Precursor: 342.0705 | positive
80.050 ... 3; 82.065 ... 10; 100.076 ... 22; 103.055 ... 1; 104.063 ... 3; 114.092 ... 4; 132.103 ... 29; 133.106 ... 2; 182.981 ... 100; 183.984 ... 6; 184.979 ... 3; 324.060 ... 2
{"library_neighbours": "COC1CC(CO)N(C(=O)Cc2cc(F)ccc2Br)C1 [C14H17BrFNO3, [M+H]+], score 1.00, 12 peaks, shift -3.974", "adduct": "[M+H]+", "formula": "C15H20BrNO3", "smiles": "COC1CC(CO)N(C(=O)Cc2ccc(Br)cc2C)C1", "instrument": "Bruker timsTOF Pro 2", "collision_energy": "40 eV", "ccs": "170.7"}
